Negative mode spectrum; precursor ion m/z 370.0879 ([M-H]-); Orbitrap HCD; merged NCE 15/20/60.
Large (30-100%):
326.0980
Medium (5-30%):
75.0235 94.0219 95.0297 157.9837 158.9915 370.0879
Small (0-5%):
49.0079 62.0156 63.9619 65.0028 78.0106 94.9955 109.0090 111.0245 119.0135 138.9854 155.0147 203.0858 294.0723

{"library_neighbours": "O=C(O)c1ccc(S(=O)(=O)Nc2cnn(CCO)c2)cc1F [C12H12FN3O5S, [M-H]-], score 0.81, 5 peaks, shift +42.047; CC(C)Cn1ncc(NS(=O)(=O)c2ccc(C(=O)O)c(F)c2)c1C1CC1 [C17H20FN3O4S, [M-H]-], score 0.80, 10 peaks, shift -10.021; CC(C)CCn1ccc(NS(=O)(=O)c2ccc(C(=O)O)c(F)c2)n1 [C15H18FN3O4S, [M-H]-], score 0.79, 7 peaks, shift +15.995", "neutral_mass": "371.0951", "formula": "C15H18FN3O5S", "neutral_losses": "CO2 (carbon dioxide) to 326.0980", "groups": "carboxylic acid; methoxy; sulfonamide; benzene ring; pyrazole; aryl fluoride", "smiles": "COCCn1nc(C)c(NS(=O)(=O)c2ccc(C(=O)O)c(F)c2)c1C"}
